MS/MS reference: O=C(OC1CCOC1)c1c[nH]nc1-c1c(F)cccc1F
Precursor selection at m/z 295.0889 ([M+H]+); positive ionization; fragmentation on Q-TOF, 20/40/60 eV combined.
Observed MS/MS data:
mz 107.0294 ab 22,
mz 114.0336 ab 5,
mz 120.0245 ab 4,
mz 127.0359 ab 14,
mz 134.0407 ab 48,
mz 140.0310 ab 9,
mz 141.0451 ab 7 id C9H5N2+,
mz 152.0307 ab 6,
mz 154.0467 ab 19,
mz 160.0433 ab 3 id C9H5FN2+,
mz 161.0505 ab 3 id C9H6FN2+,
mz 180.0256 ab 3,
mz 181.0574 ab 41 id C9H7F2N2+,
mz 207.0376 ab 11 id C10H5F2N2O+,
mz 225.0474 ab 100 id C10H7F2N2O2+,
mz 295.0891 ab 44 id C14H13F2N2O3+
Ion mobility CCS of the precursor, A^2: 164.3
